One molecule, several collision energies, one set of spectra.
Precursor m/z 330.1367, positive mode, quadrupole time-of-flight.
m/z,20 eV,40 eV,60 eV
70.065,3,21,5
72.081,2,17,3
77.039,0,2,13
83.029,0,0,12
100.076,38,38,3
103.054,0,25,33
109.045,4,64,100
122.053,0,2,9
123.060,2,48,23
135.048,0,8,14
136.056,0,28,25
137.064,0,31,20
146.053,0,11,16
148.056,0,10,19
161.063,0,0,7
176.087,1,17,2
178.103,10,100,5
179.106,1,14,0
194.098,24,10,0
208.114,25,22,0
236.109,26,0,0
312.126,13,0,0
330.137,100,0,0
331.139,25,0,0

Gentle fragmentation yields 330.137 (C16H17FN5O2+) as the main ion, while stronger fragmentation makes 109.045 (C7H6F+) the main ion.
{"adduct": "[M+H]+", "fragments": "312.126 C16H15FN5O+, 236.109 C13H15FNO2+, 208.114 C12H15FNO+, 194.098 C11H13FNO+, 178.103 C11H13FN+, 176.087 C11H11FN+, 148.056 C9H7FN+, 146.053 C10H7F+", "formula": "C16H16FN5O2", "name": "1-{2-[2-(4-fluorophenyl)-6-methylmorpholin-4-yl]-2-oxoethyl}-1H-1,2,4-triazole-3-carbonitrile", "smiles": "CC1CN(C(=O)Cn2cnc(C#N)n2)CC(c2ccc(F)cc2)O1"}
